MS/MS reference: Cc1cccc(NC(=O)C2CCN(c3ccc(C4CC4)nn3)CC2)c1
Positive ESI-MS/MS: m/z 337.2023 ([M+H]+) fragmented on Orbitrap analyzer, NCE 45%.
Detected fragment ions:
strong (>30%): 148.0867 202.1339 230.1291
medium (5-30%): 136.0869 174.1028 201.1257 202.0991 212.1191 337.2035
